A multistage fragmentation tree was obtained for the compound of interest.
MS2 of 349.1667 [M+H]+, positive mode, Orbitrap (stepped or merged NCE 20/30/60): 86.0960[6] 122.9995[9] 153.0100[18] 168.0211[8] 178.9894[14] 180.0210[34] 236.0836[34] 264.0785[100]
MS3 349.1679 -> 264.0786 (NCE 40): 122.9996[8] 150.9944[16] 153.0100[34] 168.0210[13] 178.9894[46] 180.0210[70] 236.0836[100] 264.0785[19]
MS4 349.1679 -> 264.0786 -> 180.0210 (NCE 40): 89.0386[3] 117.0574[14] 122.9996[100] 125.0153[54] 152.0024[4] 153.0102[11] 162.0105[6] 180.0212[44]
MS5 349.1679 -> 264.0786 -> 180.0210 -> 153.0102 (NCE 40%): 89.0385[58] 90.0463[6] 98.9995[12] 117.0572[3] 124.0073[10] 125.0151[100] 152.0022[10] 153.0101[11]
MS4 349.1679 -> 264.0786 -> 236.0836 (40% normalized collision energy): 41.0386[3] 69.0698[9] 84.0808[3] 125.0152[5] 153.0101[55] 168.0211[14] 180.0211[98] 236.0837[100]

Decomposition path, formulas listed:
C19H26ClN2O2+ -(C5H11N)-> C14H15ClNO2+ -(C5H8O)-> C9H7ClNO+ -(CHN)-> C8H6ClO+
C19H26ClN2O2+ -(C5H11N)-> C14H15ClNO2+ -(CO)-> C13H15ClNO+
Question: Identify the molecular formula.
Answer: C19H25ClN2O2
Question: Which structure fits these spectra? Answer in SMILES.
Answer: O=C(Cc1c(Cl)cccc1C(=O)N1CCCCC1)N1CCCCC1
Question: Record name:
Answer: 2-[2-chloro-6-(piperidine-1-carbonyl)phenyl]-1-(piperidin-1-yl)ethan-1-one
